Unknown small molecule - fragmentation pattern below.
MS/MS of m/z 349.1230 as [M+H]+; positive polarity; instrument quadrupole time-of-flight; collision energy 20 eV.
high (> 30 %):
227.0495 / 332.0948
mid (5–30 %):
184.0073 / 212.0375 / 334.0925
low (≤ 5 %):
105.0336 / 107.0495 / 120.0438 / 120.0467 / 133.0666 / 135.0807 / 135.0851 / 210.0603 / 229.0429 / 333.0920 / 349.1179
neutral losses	H3N (ammonia) to 332.0948
formula	C17H20N2O4S
groups	amide; sulfonamide; benzene ring
smiles	CCOc1ccc(CN(C)S(=O)(=O)c2ccc(C(N)=O)cc2)cc1
